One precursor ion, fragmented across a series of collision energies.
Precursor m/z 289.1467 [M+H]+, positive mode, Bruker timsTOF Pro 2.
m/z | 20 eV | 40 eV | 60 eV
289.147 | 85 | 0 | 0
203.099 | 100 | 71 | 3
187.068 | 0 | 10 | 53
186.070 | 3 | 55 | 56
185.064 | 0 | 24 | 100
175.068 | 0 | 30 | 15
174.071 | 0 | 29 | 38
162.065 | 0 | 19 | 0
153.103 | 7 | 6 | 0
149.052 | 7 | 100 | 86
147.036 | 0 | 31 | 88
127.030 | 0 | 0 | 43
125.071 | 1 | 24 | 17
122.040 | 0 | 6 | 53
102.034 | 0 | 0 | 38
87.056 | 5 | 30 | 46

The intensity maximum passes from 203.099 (C12H12FN2+) at low energy to 185.064 (C12H8FN+) at high energy.
Question: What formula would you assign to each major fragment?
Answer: 203.099 C12H12FN2+; 187.068 C11H8FN2+; 185.064 C12H8FN+; 175.068 C10H8FN2+; 174.071 C11H9FN+; 149.052 C8H6FN2+; 147.036 C8H4FN2+; 127.030 C8H3N2+
Question: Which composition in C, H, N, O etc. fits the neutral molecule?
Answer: C15H17FN4O
Question: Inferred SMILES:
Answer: C1CN(c2cccc(F)c2C#N)CCC1N1CCNC1=O
